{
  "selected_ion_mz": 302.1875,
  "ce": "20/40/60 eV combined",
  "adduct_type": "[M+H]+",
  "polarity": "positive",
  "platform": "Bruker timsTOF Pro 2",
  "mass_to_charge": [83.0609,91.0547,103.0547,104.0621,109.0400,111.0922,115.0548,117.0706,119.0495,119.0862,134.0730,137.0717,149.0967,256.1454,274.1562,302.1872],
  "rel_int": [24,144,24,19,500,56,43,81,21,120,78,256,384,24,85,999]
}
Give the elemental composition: C17H23N3O2. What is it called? 1-ethyl-N-[2-(3-methoxy-4-methylphenyl)ethyl]-3-methyl-1H-pyrazole-5-carboxamide. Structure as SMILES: CCn1nc(C)cc1C(=O)NCCc1ccc(C)c(OC)c1.
